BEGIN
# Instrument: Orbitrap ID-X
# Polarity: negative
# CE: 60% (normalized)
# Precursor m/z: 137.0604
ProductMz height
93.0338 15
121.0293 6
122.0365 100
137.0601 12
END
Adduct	[M-H]-
Formula	C8H10O2
Class	Benzenoids > Phenols
Groups	phenol, benzene ring
Smiles	CCc1ccc(O)c(O)c1
Name	4-Ethylcatechol
